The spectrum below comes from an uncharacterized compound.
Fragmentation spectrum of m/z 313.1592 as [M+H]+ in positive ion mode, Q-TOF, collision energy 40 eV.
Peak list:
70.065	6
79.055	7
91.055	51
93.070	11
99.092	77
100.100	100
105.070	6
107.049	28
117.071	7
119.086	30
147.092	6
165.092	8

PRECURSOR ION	C15H25N2O3S+
FORMULA	C15H24N2O3S
RDBE	5
GROUPS	methoxy, tertiary amine, sulfonamide, benzene ring, piperazine
NAME	1-[2-methoxy-5-(propan-2-yl)benzenesulfonyl]-4-methylpiperazine
SMILES	COc1ccc(C(C)C)cc1S(=O)(=O)N1CCN(C)CC1
